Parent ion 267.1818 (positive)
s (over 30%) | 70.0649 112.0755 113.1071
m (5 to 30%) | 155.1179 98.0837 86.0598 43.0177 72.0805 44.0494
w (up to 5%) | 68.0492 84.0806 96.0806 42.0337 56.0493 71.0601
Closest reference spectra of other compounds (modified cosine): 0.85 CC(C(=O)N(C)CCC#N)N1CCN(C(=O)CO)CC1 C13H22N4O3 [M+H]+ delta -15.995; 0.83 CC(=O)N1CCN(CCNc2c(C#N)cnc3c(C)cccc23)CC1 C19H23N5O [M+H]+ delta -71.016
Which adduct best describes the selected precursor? [M+H]+
Enter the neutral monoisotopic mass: 266.1743
Candidate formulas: C13H22N4O2 (+0.9 ppm), C10H23FN4O3 (-3.4 ppm), C8H23ClN8 (+4.1 ppm)
Anyone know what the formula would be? C13H22N4O2
Structure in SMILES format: CC(=O)N1CCN(C(C)c2nc(C(C)C)no2)CC1
Instrument: Orbitrap ID-X
Which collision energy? NCE 60
